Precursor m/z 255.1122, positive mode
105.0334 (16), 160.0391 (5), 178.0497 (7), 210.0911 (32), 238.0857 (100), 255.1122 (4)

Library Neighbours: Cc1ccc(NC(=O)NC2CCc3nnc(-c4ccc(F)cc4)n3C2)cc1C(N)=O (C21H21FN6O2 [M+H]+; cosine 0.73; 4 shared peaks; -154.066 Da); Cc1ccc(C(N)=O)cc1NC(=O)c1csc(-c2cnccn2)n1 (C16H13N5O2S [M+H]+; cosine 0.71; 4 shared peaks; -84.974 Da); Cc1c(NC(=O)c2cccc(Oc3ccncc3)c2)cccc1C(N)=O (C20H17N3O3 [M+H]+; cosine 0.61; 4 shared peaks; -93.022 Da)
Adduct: [M+H]+
Formula: C15H14N2O2
Diagnostic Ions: 105.0334 = benzoyl
Class: Benzene and substituted derivatives / Benzophenones
Smiles: c1ccc(C(=O)c2ccccc2)c(N)c1CC(N)=O
Name: Nepafenac
Instrument: Orbitrap ID-X
Collision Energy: NCE 20%
